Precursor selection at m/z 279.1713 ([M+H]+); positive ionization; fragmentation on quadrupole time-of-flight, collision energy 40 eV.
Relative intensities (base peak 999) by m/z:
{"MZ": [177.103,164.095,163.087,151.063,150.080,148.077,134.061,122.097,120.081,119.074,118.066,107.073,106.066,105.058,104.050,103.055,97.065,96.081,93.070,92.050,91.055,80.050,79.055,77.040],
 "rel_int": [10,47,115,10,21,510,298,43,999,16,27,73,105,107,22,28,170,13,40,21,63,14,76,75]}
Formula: C15H22N2O3
Smiles: CC1OCCC1(O)CNC(=O)c1cccc(N(C)C)c1
